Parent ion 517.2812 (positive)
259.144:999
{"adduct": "[2M+H]+", "neutral_mass": "258.1368", "formula": "C15H18N2O2", "fragments": "259.144 C15H19N2O2+", "instrument": "Bruker timsTOF Pro 2", "collision_energy": "20 eV", "ccs": "222.6"}
